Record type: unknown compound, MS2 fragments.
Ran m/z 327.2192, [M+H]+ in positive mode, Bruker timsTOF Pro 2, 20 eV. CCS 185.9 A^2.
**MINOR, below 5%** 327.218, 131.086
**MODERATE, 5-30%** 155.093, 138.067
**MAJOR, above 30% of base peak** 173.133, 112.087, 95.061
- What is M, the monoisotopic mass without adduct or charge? 326.2107
- Give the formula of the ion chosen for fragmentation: C19H27N4O+
- Major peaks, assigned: 173.133 C13H17+, 112.087 C5H10N3+, 95.061 C5H7N2+
- Determine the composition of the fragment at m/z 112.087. C5H10N3+
- What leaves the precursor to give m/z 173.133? C6H10N4O
- Which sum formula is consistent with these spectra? C19H26N4O
- RDB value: 9
- What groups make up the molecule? urea, benzene ring, imidazole
- Record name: 3-[(1-methyl-1H-imidazol-4-yl)methyl]-1-[(1S)-7-(propan-2-yl)-1,2,3,4-tetrahydronaphthalen-1-yl]urea
- Proposed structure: CC(C)c1ccc2c(c1)C(NC(=O)NCc1cn(C)cn1)CCC2
